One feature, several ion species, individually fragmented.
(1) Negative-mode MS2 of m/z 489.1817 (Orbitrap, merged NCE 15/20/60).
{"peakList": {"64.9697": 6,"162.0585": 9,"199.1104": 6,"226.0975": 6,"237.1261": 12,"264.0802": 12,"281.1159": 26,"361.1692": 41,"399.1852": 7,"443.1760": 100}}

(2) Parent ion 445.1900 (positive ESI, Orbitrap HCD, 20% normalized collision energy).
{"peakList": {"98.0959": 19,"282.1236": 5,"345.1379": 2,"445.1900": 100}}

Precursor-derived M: 444.1835 from 489.1817 as [M+HCOO]-, 444.1827 from 445.1900 as [M+H]+.
What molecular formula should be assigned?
C22H28N4O4S
Major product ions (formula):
from the [M+H]+ precursor, 282.1236 C16H16N3O2+; 98.0959 C6H12N+
Give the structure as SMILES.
CCc1nn2c(c1-c1ccc(C)c(S(=O)(=O)N3CCCCCC3)c1)NC(=O)CCC2=O
Substance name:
3-[3-(AZEPANE-1-SULFONYL)-4-METHYLPHENYL]-2-ETHYL-4H,5H,6H,7H,8H-PYRAZOLO[1,5-A][1,3]DIAZEPINE-5,8-DIONE
